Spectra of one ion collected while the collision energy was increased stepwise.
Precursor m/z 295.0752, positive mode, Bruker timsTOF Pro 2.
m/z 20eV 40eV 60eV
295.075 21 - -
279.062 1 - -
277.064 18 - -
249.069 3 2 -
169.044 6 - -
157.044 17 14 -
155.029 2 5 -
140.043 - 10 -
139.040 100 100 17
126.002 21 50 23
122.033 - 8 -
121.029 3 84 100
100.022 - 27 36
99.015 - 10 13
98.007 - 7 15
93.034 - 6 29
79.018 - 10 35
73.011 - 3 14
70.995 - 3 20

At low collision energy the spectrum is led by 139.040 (C7H7O3+); at high energy, 121.029 (C7H5O2+) takes over.
{"adduct": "[M+H]+", "fragments": "277.064 C13H13N2O3S+; 157.044 C6H9N2OS+; 139.040 C7H7O3+; 126.002 C5H4NOS+; 121.029 C7H5O2+; 100.022 C4H6NS+; 99.015 C4H5NS+; 98.007 C4H4NS+", "formula": "C13H14N2O4S", "smiles": "Cc1ncsc1C(=O)N(C)Cc1cc(C(=O)O)c(C)o1"}
